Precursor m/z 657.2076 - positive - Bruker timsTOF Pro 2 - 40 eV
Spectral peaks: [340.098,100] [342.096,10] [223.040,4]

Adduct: [2M+Na]+
Formula: C17H19NO3S
Fragments: 340.098 C17H19NNaO3S+; 223.040 C9H12NaO3S+
Smiles: c1ccc2c(c1)CCN2S(=O)(=O)c1ccc(OCC)c(C)c1
